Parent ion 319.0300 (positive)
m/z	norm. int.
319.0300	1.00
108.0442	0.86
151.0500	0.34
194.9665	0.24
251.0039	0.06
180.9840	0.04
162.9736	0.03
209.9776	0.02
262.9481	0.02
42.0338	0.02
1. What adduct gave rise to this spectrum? [M+H]+
2. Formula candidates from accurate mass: C15H11ClN2O2S (-0.8 ppm), C13H7FN4O3S (+1.4 ppm), C15H8ClF5 (-2.3 ppm), C9H6N10S2 (+2.8 ppm), C17H12Cl2O2 (+4.1 ppm); 45 CHNOPSFCl formulas within 5 ppm
3. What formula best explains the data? C15H11ClN2O2S
4. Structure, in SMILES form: CC(=NNC(=O)c1sc2ccccc2c1Cl)c1ccco1
5. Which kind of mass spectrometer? Orbitrap ID-X
6. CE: NCE 20%
